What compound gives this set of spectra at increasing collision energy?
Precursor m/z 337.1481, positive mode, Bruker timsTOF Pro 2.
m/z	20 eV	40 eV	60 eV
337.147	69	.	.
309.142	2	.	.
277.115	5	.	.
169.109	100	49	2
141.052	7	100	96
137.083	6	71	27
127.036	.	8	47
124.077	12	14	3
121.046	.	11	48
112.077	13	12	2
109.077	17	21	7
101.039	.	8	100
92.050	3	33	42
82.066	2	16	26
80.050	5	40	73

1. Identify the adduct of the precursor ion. [M+H]+
2. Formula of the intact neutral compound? C16H18F2N4O2
3. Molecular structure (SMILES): COC1CN(C(=O)CCc2cccc(F)c2F)CC1c1c[nH]nn1
4. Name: 3-(2,3-difluorophenyl)-1-[(3S,4S)-3-methoxy-4-(1H-1,2,3-triazol-4-yl)pyrrolidin-1-yl]propan-1-one
